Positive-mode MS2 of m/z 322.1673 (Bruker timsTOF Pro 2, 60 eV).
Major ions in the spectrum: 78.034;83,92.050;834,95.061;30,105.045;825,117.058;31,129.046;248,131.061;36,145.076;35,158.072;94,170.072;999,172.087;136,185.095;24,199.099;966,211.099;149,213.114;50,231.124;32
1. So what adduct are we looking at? [M+H]+
2. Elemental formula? C18H19N5O
3. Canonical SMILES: Cc1cc(N(CCO)Cc2cccnc2)nc(-c2ccccn2)n1
